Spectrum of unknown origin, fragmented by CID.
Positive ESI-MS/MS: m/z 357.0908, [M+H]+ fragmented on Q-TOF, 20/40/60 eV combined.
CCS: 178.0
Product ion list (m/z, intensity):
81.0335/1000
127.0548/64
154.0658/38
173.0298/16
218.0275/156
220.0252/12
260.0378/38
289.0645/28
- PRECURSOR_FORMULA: C18H17N2O4S+
- What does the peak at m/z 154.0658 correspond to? C11H8N+
- Anyone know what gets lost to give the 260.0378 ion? C5H7NO
- Suggest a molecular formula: C18H16N2O4S
- Connectivity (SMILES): O=C(CCN1c2cccc3cccc(c23)S1(=O)=O)NCc1ccco1
